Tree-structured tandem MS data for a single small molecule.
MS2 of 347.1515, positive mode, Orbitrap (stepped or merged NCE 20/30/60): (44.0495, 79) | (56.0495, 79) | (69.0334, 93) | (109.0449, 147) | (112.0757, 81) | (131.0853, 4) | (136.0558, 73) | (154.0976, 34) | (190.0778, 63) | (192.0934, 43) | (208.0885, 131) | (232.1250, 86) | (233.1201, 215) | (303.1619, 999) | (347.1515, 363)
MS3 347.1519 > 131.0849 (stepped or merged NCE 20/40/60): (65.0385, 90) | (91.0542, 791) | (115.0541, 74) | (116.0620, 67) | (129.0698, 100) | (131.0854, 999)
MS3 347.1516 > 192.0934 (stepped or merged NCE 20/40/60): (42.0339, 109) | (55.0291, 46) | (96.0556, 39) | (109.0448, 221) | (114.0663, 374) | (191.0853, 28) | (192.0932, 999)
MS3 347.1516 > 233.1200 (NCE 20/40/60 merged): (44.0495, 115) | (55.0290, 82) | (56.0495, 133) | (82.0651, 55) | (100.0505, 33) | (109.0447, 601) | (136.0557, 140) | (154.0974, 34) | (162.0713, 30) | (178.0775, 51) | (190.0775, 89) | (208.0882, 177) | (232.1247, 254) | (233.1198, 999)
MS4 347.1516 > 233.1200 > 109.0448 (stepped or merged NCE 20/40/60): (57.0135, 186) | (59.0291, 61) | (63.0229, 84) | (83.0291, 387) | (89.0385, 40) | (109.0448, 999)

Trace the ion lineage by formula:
C17H20FN4O3+ -(C7H9NO3)-> C10H11FN3+
C17H20FN4O3+ -(C5H6O3)-> C12H14FN4+ -(C5H8N4)-> C7H6F+
ADDUCT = [M+H]+
FORMULA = C17H19FN4O3
SMILES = CC(C)(C(=O)O)C(=O)N1CCn2c(Cc3ccccc3F)nnc2C1
